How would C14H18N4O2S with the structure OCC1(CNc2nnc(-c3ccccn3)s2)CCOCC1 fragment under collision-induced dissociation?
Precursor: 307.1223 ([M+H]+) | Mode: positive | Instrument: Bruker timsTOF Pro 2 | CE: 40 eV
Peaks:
strong (>30%): 179.0391 191.0393 289.1131
medium (5-30%): 81.0714 105.0456 162.0128 217.0544 307.1229
Ion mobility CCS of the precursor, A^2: 171.2
